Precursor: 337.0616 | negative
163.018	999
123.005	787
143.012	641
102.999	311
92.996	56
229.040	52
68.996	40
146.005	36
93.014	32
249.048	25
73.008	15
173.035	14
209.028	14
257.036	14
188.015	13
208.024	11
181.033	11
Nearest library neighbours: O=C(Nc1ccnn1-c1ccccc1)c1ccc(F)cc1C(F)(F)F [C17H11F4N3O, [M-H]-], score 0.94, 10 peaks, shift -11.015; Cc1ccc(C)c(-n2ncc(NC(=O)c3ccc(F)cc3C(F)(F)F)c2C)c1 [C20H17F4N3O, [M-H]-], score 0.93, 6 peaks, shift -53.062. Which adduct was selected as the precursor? [M-H]-. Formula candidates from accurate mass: C21H10N2O3 (-0.8 ppm), C8H17F3N4O3S2 (-1.6 ppm), C16H10F4N2O2 (+3.1 ppm), C15H16Cl2N4O (-3.7 ppm), C11H19N2O6PS (-3.7 ppm); 111 CHNOPSFCl formulas within 10 ppm. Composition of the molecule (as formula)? C16H10F4N2O2. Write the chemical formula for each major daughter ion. 163.018 C7H3F4-; 143.012 C7H2F3-; 123.005 C7HF2-; 93.014 C6H2F-; 68.996 CF3-. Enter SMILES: Cc1nc2ccc(NC(=O)c3ccc(F)cc3C(F)(F)F)cc2o1. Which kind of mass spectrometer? Bruker timsTOF Pro 2. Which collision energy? 60 eV. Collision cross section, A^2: 172.0.
